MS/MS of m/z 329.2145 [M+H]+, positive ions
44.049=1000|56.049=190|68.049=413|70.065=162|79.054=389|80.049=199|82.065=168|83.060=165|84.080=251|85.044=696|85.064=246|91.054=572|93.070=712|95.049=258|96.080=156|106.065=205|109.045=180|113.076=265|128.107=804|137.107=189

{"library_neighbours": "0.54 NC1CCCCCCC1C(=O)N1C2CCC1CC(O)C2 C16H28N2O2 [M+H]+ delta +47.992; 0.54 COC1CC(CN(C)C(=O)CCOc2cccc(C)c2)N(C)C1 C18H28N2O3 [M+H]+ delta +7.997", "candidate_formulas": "C18H32O3S (0.0 ppm), C10H28N6O6 (+0.6 ppm), C16H26F2N4O (-0.7 ppm), C11H24N10O2 (-3.5 ppm); 10 CHNOPSFCl formulas within 5 ppm", "formula": "C16H26F2N4O", "fragments": "128.107 C7H14NO+; 113.076 C7H10F+; 93.070 C7H9+; 91.054 C7H7+; 85.044 C5H6F+; 79.054 C6H7+; 68.049 C4H6N+; 44.049 C2H6N+", "smiles": "FC1(F)CCCC1CCn1cc(CN2CCC(OC)CC2)nn1", "instrument": "Orbitrap ID-X", "collision_energy": "60% (normalized)"}
